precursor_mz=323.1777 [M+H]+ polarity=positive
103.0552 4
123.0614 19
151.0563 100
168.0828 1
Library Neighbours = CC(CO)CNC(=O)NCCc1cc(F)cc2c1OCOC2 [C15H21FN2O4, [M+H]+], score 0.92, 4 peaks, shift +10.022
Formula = C17H23FN2O3
Rdbe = 7
Smiles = C=CCC(CC)NC(=O)NCCc1cc(F)cc2c1OCOC2
Instrument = Bruker timsTOF Pro 2
Collision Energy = 40 eV
